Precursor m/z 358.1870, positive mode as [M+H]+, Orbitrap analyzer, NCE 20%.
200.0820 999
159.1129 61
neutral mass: 357.1801
candidate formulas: C10H27N7O5S (+0.8 ppm), C18H23N5O3 (-1.0 ppm), C13H24ClN9O (+1.4 ppm), C13H32ClN5S2 (+2.7 ppm), C11H29ClN7O2P (-3.3 ppm); 22 CHNOPSFCl formulas within 5 ppm
formula: C18H23N5O3
fragments: 200.0820 C11H10N3O+; 159.1129 C7H15N2O2+
smiles: Cc1ccn(-c2ccccc2NC(=O)N2CCN(C(=O)C(C)O)CC2)n1
